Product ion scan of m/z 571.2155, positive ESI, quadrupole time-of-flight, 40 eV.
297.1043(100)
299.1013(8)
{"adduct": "[2M+Na]+", "formula": "C15H18N2OS", "rdbe": "8"}
